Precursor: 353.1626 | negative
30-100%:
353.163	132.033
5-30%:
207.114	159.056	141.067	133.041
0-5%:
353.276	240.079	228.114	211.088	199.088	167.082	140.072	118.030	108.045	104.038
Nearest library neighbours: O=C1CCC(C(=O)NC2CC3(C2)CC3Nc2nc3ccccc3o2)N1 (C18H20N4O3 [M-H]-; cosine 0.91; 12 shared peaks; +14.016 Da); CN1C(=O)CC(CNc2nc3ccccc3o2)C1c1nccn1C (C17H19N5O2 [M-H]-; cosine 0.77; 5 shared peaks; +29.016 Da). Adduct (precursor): [M-H]-. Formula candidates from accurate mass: C19H22N4O3 (+1.9 ppm), C14H28FN2O5P (-6.0 ppm), C19H25ClF2N2 (+6.9 ppm); 51 CHNOPSFCl formulas within 10 ppm. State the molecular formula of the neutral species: C19H22N4O3. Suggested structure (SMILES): CN1C(=O)CCC1C(=O)NC1CC2(C1)CC2Nc1nc2ccccc2o1. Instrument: Bruker timsTOF Pro 2. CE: 20/40/60 eV combined. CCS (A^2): 182.2.
